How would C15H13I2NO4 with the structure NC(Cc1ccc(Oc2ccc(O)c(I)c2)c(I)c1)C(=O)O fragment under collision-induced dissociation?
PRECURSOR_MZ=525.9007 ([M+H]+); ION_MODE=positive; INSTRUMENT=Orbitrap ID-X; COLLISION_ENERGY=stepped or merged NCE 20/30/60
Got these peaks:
91.0542 (681, C7H7+), 117.0574 (324, C8H7N+), 118.0651 (999, C8H8N+), 129.0700 (246), 134.0601 (442, C8H8NO+), 153.0701 (165), 157.0651 (392), 181.0653 (426), 185.0602 (326), 210.0683 (184), 227.0709 (151), 234.9260 (227, C6H4IO2+), 237.0554 (264), 244.9704 (489, C8H8IN+), 311.9657 (539, C12H9IO2+), 324.9733 (290, C13H10IO2+), 352.9912 (244, C14H12INO2+), 381.9699 (560, C15H11IO4+), 466.8632 (159), 479.8949 (328, C14H12I2NO2+)
